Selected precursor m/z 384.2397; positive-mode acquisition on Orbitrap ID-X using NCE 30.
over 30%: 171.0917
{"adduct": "[M+NH4]+", "formula": "C21H26N4O2", "smiles": "COC1C2CC3CN(C(=O)NCc4cnc(C)n4-c4ccccc4)C1C3C2"}
